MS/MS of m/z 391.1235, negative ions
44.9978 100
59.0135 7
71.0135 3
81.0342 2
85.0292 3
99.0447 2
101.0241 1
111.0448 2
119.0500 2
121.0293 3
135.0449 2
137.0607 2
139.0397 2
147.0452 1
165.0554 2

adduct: [M+HCOO]-
candidate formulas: C21H24Cl2 (-0.6 ppm), C19H20ClFN2O (+1.4 ppm), C15H22O9 (-3.1 ppm); 40 CHNOPSFCl formulas within 5 ppm
formula: C15H22O9
fragments: 59.0135 C2H3O2-, 44.9978 CHO2-
diagnostic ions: 59.0135 = acetate or sugar cross-ring ion
class: Prenol lipids / Terpene glycosides
np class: Terpenoids / Monoterpenoids
smiles: C(O)C1OC(OC2OC=CC3C(O)C=C(CO)C23)C(O)C(O)C1O
name: Aucubin
reported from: Veronica persica, Plantago lanceolata, Eucommia ulmoides, among others
instrument: Orbitrap ID-X
collision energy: 60% (normalized)
